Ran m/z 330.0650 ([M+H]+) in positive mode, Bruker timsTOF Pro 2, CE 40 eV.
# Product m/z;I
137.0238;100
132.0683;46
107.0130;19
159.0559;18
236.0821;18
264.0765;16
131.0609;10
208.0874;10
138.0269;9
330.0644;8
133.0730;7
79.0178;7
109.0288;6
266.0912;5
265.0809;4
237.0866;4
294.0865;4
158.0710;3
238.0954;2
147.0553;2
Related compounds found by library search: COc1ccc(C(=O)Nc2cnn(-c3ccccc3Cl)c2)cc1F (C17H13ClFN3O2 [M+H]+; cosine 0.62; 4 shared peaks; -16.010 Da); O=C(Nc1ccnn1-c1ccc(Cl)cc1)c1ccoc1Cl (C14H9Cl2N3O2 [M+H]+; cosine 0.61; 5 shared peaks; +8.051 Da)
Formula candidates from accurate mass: C10H17Cl2F4NO2 (+1.4 ppm), C16H12ClN3O3 (+3.1 ppm), C8H16ClN5O5S (+5.0 ppm); 82 CHNOPSFCl formulas within 10 ppm
What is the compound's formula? C16H12ClN3O3
Can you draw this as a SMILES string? n1cn(C)c2ccc(C(=O)Nc3cc4c(cc3Cl)OCO4)cc12
Best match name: N-(6-chloro-1,3-dioxaindan-5-yl)-1-methyl-1H-1,3-benzodiazole-5-carboxamide
